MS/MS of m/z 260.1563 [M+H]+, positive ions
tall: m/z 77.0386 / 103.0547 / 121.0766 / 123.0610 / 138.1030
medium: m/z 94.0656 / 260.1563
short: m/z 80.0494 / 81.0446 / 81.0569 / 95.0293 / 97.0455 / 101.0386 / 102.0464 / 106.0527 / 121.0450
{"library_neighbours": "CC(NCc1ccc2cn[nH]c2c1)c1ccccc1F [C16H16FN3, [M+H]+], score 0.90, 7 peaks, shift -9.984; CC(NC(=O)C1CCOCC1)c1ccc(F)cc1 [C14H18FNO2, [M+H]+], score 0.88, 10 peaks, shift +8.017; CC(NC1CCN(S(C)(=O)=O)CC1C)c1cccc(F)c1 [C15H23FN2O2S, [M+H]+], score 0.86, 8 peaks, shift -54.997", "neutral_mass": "259.1485", "formula": "C15H18FN3", "smiles": "CC(NC1CCc2[nH]ncc2C1)c1cccc(F)c1", "instrument": "Bruker timsTOF Pro 2", "collision_energy": "20/40/60 eV combined", "ccs": "161.5"}
